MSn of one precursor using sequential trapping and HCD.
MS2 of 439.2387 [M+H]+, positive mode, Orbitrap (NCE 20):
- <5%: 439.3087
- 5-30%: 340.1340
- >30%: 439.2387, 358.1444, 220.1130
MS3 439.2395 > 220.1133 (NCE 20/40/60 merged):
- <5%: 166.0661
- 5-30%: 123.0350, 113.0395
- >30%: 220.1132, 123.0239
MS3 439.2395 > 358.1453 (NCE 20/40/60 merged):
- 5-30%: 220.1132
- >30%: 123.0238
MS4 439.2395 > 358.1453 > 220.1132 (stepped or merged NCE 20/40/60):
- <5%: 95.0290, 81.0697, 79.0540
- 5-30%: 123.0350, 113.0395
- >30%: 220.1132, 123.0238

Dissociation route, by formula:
C26H32FN2O3+ -(C13H17NO2)-> C13H15FNO+
C26H32FN2O3+ -(C3H12FN)-> C23H20NO3+ -(C7H6O3)-> C16H14N+
Deduce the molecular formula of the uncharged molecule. C26H31FN2O3
Identify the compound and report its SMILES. CC1CCN(C(=O)c2ccc(OCC3CCCN(C(=O)c4ccccc4F)C3)cc2)CC1
Compound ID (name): 1-(2-FLUOROBENZOYL)-3-{[4-(4-METHYLPIPERIDINE-1-CARBONYL)PHENOXY]METHYL}PIPERIDINE
